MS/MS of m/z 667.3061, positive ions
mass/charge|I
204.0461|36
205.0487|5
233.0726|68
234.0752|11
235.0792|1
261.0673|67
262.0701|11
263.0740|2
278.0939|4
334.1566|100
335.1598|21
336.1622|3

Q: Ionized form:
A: [2M+H]+
Q: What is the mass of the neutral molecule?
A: 333.1489
Q: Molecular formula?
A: C17H20FN3O3
Q: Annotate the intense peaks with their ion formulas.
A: 334.1566 C17H21FN3O3+; 261.0673 C13H10FN2O3+; 233.0726 C12H10FN2O2+
Q: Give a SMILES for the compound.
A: Cc1cc(F)cc2c(=O)c(C(=O)NCC(=O)NC(C)(C)C)c[nH]c12
Q: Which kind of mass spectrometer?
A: Bruker timsTOF Pro 2
Q: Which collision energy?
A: 20/40/60 eV combined
Q: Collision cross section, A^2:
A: 246.6
